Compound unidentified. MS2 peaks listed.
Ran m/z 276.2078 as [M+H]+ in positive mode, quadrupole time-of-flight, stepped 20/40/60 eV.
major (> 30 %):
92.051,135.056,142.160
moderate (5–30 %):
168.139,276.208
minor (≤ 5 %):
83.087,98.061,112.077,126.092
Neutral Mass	275.1998
Precursor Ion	C16H26N3O+
Fragments	142.160 C9H20N+; 135.056 C7H7N2O+; 92.051 C6H6N+
Formula	C16H25N3O
Rdbe	6
Groups	urea; pyridine; pyrrolidine
Smiles	n1ccccc1CNC(=O)N1CCCC1CC(C)(C)C
